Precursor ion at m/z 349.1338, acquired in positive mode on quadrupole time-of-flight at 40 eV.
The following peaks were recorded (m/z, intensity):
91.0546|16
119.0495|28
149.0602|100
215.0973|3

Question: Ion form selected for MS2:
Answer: [M+H]+
Question: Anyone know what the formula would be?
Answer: C16H20N4O3S
Question: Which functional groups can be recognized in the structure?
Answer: ester; methoxy; aniline nitrogen; thioether; benzene ring; morpholine
Question: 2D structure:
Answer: C(Sc1nnc(N2CCOCC2)n1C)c1ccccc1C(=O)OC
